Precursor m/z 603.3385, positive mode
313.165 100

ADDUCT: [2M+Na]+
FORMULA: C15H22N4O2
RDBE: 7
INSTRUMENT: Bruker timsTOF Pro 2
COLLISION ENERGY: 40 eV
CCS: 233.1
